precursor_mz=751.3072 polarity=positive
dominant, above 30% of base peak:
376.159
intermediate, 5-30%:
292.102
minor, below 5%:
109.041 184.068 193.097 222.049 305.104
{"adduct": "[2M+H]+", "formula": "C18H19F2N5O2", "groups": "amide, benzene ring, imidazole, pyrazole", "smiles": "Cc1c(C(=O)Nc2ccc3[nH]c(C(F)F)nc3c2)cnn1C1CCOCC1", "instrument": "Bruker timsTOF Pro 2", "collision_energy": "stepped 20/40/60 eV", "ccs": "282.4"}
